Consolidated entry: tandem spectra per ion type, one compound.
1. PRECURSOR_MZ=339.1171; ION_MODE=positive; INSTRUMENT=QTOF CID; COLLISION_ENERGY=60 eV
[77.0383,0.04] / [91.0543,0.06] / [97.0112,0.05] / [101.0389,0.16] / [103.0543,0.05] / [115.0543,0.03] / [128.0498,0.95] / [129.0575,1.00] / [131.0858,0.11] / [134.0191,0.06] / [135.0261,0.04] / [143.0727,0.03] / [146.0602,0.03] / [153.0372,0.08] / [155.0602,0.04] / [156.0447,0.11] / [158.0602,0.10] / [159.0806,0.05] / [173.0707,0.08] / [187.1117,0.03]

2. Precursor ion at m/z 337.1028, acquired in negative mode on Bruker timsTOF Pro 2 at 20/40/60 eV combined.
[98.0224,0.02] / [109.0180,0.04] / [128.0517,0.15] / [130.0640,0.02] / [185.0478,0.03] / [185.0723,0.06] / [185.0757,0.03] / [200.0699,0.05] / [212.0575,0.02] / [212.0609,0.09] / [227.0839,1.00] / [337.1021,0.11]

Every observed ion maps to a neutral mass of 338.1098 from 339.1171 as [M+H]+; 338.1101 from 337.1028 as [M-H]-.
1. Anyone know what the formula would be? C19H18N2O2S
2. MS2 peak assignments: from the [M-H]- precursor, 227.0839 C13H11N2O2-, 185.0723 C11H9N2O-, 128.0517 C9H6N-
3. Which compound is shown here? N-({4-methyl-4H,6H,7H-thieno[3,2-c]pyran-4-yl}methyl)quinoline-3-carboxamide
4. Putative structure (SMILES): CC1(CNC(=O)c2cnc3ccccc3c2)OCCc2sccc21
